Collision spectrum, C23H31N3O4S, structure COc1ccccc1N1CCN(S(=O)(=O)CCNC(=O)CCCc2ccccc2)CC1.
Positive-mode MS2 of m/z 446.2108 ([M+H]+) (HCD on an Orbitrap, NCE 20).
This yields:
147.0803, int 20 (C10H11O+) / 190.1224, int 135 (C12H16NO+) / 192.1254, int 71 (C11H16N2O+) / 193.1333, int 999 (C11H17N2O+) / 254.0843, int 344 (C12H16NO3S+) / 300.1377, int 96 (C13H22N3O3S+) / 446.2100, int 684 (C23H32N3O4S+)
